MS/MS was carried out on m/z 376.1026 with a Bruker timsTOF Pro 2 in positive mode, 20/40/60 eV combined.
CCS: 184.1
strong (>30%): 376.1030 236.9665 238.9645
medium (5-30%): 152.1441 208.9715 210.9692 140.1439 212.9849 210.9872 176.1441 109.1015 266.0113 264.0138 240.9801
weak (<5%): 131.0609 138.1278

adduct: [M+H]+
formula: C18H22BrN3O
smiles: O=c1cc(CN2CCC3CCCCC3C2)nc2ccc(Br)cn12
